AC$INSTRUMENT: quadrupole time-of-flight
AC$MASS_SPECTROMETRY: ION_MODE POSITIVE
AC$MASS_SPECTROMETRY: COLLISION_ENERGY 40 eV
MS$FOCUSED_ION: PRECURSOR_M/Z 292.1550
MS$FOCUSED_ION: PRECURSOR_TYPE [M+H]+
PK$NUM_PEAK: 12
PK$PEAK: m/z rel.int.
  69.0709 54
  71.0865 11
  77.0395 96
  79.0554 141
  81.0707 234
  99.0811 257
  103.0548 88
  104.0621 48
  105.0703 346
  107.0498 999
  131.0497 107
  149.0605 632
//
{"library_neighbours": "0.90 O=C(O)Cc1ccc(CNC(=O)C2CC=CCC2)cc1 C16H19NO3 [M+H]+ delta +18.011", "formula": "C16H21NO4", "fragments": "149.0605 C9H9O2+, 131.0497 C9H7O+, 107.0498 C7H7O+, 105.0703 C8H9+, 99.0811 C6H11O+, 81.0707 C6H9+, 79.0554 C6H7+, 77.0395 C6H5+", "smiles": "CC1(C(=O)NCc2ccc(CC(=O)O)cc2)CCOCC1"}
